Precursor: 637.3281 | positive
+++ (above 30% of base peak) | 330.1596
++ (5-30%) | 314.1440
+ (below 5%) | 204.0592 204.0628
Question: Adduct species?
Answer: [2M+Na]+
Question: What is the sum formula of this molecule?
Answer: C16H22FN3O2
Question: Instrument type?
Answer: Bruker timsTOF Pro 2
Question: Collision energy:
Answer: 40 eV
Question: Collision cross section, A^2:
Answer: 257.6
